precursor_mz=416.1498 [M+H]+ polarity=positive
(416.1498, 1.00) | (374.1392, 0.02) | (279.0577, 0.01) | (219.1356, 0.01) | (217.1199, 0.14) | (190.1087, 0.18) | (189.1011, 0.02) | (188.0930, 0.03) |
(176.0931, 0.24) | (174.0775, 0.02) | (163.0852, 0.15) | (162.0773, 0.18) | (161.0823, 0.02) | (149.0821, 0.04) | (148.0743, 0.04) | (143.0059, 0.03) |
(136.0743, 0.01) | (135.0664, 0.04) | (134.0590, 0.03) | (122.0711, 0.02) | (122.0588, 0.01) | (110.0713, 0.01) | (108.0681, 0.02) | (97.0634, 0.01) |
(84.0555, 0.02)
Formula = C18H21N7O3S
Fragments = 190.1087 C9H12N5+, 176.0931 C8H10N5+, 162.0773 C7H8N5+
Name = N-{4-[(4-{3-METHYL-[1,2,4]TRIAZOLO[4,3-B]PYRIDAZIN-7-YL}PIPERAZIN-1-YL)SULFONYL]PHENYL}ACETAMIDE
Smiles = n1nc(C)n2ncc(N3CCN(S(=O)(=O)c4ccc(NC(C)=O)cc4)CC3)cc12
Instrument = Orbitrap ID-X
Collision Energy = merged NCE 20/45/60
